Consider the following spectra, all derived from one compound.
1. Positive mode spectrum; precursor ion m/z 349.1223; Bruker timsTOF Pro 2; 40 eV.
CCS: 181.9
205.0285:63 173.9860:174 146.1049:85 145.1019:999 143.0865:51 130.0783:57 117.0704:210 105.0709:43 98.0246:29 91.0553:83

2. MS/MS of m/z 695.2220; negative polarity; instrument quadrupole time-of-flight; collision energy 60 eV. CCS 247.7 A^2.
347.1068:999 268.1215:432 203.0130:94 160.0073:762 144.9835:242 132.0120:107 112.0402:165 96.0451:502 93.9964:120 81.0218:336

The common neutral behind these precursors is 348.1150 from 349.1223 as [M+H]+; 348.1146 from 695.2220 as [2M-H]-.
formula	C17H20N2O4S
fragments	from the [2M-H]- precursor, 347.1068 C17H19N2O4S-, 160.0073 C5H6NO3S-, 112.0402 C5H6NO2-, 96.0451 C5H6NO-, 93.9964 CH4NO2S-
smiles	CNS(=O)(=O)c1ccc(C(=O)NC2CCCCc3ccccc32)o1
